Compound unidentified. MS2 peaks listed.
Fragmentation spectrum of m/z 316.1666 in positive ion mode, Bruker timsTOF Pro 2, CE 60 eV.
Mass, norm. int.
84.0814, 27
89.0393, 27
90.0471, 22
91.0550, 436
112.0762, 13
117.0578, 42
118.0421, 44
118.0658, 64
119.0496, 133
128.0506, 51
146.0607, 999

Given [M+H]+, one obtains M = 316.1666 - 1.0073 = 315.1593 Da.
Taking C17H21N3O3 from the 33 candidates at 10 ppm (+3.3 ppm error, RDBE 9).
Diagnostic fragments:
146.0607 C9H8NO+, loss of C8H14N2O2
128.0506 C9H6N+, loss of C8H16N2O3
119.0496 C8H7O+, loss of C9H15N3O2
118.0658 C8H8N+, loss of C9H14N2O3
117.0578 C8H7N+, loss of C9H15N2O3
91.0550 C7H7+, loss of C10H15N3O3; benzyl/tropylium
Annotated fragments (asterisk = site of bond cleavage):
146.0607 *CN1Cc2ccccc2C1=O
119.0496 *Cc1ccccc1C(*)=O
91.0550 *Cc1ccccc1*
Matched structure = N-methyl-1-[2-(1-oxo-2,3-dihydro-1H-isoindol-2-yl)acetyl]piperidine-3-carboxamide, C17H21N3O3, c1cccc2c1C(=O)N(CC(=O)N1CCCC(C(=O)NC)C1)C2
